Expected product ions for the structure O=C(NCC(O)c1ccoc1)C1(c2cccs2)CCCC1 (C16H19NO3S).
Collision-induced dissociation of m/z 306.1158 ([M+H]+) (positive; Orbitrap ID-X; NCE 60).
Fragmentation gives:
67.0539	0.497 [C5H7+]
85.0103	0.028 [C4H5S+]
97.0103	1.000 [C5H5S+]
151.0575	0.918 [C9H11S+]
